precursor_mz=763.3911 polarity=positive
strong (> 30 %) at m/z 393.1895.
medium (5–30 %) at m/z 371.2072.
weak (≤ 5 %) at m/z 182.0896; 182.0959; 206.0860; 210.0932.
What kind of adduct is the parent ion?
[2M+Na]+
Suggest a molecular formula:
C20H26N4O3
Suggested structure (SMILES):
Cc1nnc(C2CN(C(=O)NC3CC(c4ccccc4C)C3)CC(C)O2)o1
Which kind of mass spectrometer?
Bruker timsTOF Pro 2
CE:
60 eV
Collision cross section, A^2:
272.0
